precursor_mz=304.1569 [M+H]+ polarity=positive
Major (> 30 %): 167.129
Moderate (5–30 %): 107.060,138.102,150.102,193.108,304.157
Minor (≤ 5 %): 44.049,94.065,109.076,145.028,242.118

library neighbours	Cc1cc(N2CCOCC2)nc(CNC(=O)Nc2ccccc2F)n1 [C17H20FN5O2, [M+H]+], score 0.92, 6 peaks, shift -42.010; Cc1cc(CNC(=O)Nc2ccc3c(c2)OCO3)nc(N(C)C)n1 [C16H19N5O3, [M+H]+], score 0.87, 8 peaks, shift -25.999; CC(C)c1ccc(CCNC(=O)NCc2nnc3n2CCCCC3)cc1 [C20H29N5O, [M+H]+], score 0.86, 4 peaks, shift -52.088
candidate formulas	C15H18FN5O (+0.3 ppm), C7H20ClF2N9 (-0.7 ppm), C17H22ClN3 (-2.0 ppm), C14H25NO4S (-2.7 ppm), C18H17N5 (+4.1 ppm); 10 CHNOPSFCl formulas within 5 ppm
formula	C15H18FN5O
fragments	193.108 C9H13N4O+; 167.129 C8H15N4+; 150.102 C8H12N3+
groups	urea; benzene ring; pyrimidine; aryl fluoride
smiles	Cc1cc(N(C)C)nc(CNC(=O)Nc2ccccc2F)n1
instrument	Orbitrap ID-X
collision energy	NCE 20/30/60 merged
